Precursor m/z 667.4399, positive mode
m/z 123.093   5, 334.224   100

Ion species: [2M+H]+. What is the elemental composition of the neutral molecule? C17H27N5O2. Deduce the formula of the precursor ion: C34H55N10O4+. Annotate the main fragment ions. 334.224 C17H28N5O2+; 123.093 C7H11N2+. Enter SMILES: CC(C)n1ccnc1CN1CCCN(C(=O)C2CCC(=O)N2)CC1. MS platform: Bruker timsTOF Pro 2. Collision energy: 40 eV. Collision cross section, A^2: 238.7.
